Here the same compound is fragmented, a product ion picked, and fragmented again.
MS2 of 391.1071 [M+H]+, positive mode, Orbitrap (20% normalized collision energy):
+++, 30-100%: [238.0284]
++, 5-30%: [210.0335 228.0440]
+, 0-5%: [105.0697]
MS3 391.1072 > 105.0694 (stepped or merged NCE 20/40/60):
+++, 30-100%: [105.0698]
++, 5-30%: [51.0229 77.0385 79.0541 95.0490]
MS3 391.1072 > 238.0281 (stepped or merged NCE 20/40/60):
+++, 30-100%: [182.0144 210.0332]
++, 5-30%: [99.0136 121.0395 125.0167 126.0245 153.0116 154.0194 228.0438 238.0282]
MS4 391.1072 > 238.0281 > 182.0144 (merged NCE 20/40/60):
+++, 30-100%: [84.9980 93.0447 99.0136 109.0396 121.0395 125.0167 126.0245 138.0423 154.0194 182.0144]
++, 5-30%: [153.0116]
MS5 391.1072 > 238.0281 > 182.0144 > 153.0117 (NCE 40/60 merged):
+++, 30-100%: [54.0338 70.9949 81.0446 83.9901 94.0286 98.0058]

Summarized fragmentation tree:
C17H19N4O5S+ -(C8H11NO2)-> C9H8N3O3S+ -(C2H2NO)-> C7H6N2O2S+ -(CHO)-> C6H5N2OS+
1. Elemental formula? C17H18N4O5S
2. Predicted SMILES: COc1ccc(NC(=O)Cn2ncc3c(c2=O)N(C)C(=O)CS3)c(OC)c1
